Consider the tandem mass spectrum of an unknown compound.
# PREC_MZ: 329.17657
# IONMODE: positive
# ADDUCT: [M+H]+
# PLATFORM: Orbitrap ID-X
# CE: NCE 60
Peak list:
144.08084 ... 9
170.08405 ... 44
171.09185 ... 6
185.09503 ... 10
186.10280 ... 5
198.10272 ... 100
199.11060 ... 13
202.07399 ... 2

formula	C21H20N4
name	Serdemetan
smiles	c1cnccc1Nc1ccc(NCCc2c[nH]c3ccccc23)cc1
